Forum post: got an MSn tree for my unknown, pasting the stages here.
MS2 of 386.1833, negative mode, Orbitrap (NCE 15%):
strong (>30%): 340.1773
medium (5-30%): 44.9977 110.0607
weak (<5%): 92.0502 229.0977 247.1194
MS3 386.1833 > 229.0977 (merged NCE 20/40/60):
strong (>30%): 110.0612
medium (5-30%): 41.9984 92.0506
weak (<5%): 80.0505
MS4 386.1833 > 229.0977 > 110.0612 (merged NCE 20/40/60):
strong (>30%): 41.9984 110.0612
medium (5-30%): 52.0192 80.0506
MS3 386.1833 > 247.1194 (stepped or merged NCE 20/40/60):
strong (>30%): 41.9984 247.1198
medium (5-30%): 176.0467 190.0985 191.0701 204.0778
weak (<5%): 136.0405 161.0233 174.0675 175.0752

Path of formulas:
C19H24N5O4- -(C6H11N3O2)-> C13H13N2O2- -(C7H5NO)-> C6H8NO-
C19H24N5O4- -(C7H9NO2)-> C12H15N4O2-
- Fragmented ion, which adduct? [M+HCOO]-
- What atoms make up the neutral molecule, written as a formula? C18H23N5O2
- Can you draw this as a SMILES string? c1ccc(NC(=O)N2CCCC(C(=O)N(C)c3cnn(C)c3)C2)cc1
